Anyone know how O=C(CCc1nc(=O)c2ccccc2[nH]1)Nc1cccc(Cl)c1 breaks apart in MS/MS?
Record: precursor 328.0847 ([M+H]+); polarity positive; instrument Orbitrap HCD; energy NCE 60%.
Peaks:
'92.049' '3'
'120.044' '4'
'130.065' '11'
'132.044' '8'
'155.060' '7'
'164.026' '2'
'173.071' '100'
'183.055' '2'
'201.066' '8'
